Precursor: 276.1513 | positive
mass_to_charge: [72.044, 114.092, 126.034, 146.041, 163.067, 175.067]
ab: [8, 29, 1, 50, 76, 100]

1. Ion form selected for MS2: [M+H]+
2. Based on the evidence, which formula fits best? C15H18FN3O
3. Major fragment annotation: 175.067 C10H8FN2+, 163.067 C9H8FN2+, 146.041 C9H5FN+
4. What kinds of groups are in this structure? amide; benzene ring; pyridine; aryl fluoride
5. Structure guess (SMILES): CCCNC(=O)CCNc1ccc2ccc(F)cc2n1
6. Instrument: Bruker timsTOF Pro 2
7. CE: 40 eV
8. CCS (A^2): 163.5
